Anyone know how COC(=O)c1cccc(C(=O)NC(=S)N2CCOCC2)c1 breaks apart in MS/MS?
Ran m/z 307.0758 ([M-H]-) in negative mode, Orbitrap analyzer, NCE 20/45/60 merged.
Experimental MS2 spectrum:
strong (>30%): 57.9751 [CNS-] 307.0759
medium (5-30%): 41.9980 [CNO-] 121.0288 [C7H5O2-] 195.0112
weak (<5%): 86.0605 [C4H8NO-] 178.0501 [C9H8NO3-]
